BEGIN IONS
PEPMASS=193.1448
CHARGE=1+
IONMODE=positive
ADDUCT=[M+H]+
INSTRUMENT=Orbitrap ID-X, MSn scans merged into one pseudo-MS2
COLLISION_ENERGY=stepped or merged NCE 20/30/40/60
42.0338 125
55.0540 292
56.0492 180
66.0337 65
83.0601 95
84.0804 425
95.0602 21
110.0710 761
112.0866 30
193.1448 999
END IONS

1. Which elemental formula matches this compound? C10H16N4
2. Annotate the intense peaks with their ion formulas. 110.0710 C5H8N3+; 84.0804 C5H10N+; 83.0601 C4H7N2+; 66.0337 C4H4N+; 56.0492 C3H6N+; 55.0540 C4H7+; 42.0338 C2H4N+
3. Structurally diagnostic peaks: 84.0804 = tetrahydropyridinium (piperidine type)
4. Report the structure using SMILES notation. Cc1cc(NC2CCNCC2)ncn1
5. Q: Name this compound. 6-methyl-N-(piperidin-4-yl)pyrimidin-4-amine
